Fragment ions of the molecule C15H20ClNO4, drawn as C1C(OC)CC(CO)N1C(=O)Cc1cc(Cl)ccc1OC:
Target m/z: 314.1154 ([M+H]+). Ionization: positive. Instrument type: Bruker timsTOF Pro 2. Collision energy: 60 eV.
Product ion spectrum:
80.0492  2 C5H6N+
82.0657  9 C5H8N+
89.0390  21 C7H5+
91.0548  6 C7H7+
99.0003  10 C5H4Cl+
100.0769  2 C5H10NO+
125.0158  100 C7H6Cl+
127.0322  3 C7H8Cl+
155.0267  6 C8H8ClO+
